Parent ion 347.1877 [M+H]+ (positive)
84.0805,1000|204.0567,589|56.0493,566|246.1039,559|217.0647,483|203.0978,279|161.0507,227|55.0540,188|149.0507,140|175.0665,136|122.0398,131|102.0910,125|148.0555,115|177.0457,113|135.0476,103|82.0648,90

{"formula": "C18H23FN4O2", "fragments": "246.1039 C13H13FN3O+; 204.0567 C10H7FN3O+; 203.0978 C12H12FN2+; 175.0665 C10H8FN2+; 161.0507 C9H6FN2+; 84.0805 C5H10N+; 56.0493 C3H6N+; 55.0540 C4H7+", "diagnostic_ions": "84.0805 = tetrahydropyridinium (piperidine type)", "smiles": "CCCc1c(NC(=O)N2CCC(O)CC2)cnn1-c1cccc(F)c1", "instrument": "Orbitrap ID-X", "collision_energy": "NCE 60"}
